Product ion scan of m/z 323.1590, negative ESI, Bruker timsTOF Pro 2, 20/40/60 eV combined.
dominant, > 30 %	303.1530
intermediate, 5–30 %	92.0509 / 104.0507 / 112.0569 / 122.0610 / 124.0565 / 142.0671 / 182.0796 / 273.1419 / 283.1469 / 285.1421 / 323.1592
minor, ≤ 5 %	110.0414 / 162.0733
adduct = [M-H]-
neutral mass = 324.1661
precursor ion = C14H22F3N2O3-
fragments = 303.1530 C14H21F2N2O3-, 285.1421 C14H19F2N2O2-, 283.1469 C14H20FN2O3-, 273.1419 C13H19F2N2O2-, 182.0796 C7H11F3NO-, 142.0671 C7H9FNO-, 122.0610 C7H8NO-, 92.0509 C6H6N-
neutral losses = FH (hydrogen fluoride) to 303.1530
formula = C14H23F3N2O3
rdbe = 3
groups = alcohol, urea, piperidine, trifluoromethyl
smiles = CCC1OCCC1NC(=O)N1CCC(C(F)(F)F)C(CO)C1
